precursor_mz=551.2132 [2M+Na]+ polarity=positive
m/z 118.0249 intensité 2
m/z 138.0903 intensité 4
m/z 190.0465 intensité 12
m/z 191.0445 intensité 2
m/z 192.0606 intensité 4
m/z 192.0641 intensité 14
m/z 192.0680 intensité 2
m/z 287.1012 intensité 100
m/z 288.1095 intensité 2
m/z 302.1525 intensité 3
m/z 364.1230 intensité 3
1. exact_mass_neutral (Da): 264.1110
2. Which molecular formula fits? C13H16N2O4
3. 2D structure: O=C(O)C1CCCN1C(=O)CCn1ccccc1=O
4. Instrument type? Bruker timsTOF Pro 2
5. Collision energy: 40 eV
6. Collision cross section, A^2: 218.8
